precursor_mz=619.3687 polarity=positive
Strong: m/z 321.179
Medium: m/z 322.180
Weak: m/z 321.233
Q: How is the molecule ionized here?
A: [2M+Na]+
Q: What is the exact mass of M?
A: 298.1893
Q: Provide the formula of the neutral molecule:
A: C15H26N2O4
Q: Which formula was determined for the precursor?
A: C30H52N4NaO8+
Q: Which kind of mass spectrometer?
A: Bruker timsTOF Pro 2
Q: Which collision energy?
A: 60 eV
Q: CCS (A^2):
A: 235.9
